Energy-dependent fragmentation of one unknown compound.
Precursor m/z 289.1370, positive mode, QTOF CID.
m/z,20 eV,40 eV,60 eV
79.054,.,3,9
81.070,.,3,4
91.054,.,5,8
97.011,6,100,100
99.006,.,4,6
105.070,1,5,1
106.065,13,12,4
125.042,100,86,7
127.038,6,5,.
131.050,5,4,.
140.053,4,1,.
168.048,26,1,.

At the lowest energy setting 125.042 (C7H9S+) is the base peak; at the highest, 97.011 (C5H5S+) is.
Adduct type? [M+H]+. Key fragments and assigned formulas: 168.048 C8H10NOS+, 125.042 C7H9S+, 106.065 C7H8N+, 97.011 C5H5S+. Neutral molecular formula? C16H20N2OS. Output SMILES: CC(Cc1cccs1)NC(=O)CC(N)c1ccccc1.
